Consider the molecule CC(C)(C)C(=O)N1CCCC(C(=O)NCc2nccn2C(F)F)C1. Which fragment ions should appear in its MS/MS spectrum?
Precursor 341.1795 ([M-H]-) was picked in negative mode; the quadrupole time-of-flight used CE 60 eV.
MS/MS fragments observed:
80.051 35 <C5H6N->
98.062 379 <C5H8NO->
100.077 698 <C5H10NO->
105.033 68
105.036 31
106.041 123 <C5H4N3->
126.093 35 <C7H12NO->
133.028 27
168.140 1000 <C10H18NO->
181.134 89 <C10H17N2O->
211.146 95 <C11H19N2O2->
CCS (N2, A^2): 181.0
